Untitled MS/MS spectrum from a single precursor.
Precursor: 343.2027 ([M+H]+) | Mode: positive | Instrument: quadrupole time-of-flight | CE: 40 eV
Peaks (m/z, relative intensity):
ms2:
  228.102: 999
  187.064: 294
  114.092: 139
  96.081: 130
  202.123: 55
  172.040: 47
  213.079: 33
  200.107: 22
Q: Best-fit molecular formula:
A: C20H26N2O3
Q: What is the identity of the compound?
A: 1-cyclopropyl-N-[(1R,2R)-2-hydroxycyclopentyl]-5-methoxy-N,2-dimethyl-1H-indole-3-carboxamide
Q: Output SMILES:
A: COc1ccc2c(c1)c(C(=O)N(C)C1CCCC1O)c(C)n2C1CC1
